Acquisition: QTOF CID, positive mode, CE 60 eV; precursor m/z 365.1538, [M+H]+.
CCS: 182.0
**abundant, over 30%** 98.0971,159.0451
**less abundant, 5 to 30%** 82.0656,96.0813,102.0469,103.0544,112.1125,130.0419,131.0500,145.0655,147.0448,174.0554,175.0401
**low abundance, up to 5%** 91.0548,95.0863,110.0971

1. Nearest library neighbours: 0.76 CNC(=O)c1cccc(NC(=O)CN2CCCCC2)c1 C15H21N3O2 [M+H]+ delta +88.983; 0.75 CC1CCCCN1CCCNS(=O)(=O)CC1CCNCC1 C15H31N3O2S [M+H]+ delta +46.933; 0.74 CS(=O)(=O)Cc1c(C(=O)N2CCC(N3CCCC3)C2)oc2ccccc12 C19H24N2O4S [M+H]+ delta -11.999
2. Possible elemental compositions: C19H20N6S (-1.4 ppm), C18H24N2O4S (+2.3 ppm), C17H26ClFO5 (+3.4 ppm), C16H27ClFN2O2P (-4.8 ppm), C8H26Cl2N10S (+7.0 ppm); 89 CHNOPSFCl formulas within 10 ppm
3. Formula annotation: C18H24N2O4S
4. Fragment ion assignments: 159.0451 C10H7O2+, 98.0971 C6H12N+, 96.0813 C6H10N+
5. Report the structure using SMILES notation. CC1CCCN(C(=O)c2oc3ccccc3c2CS(C)(=O)=O)C1CN
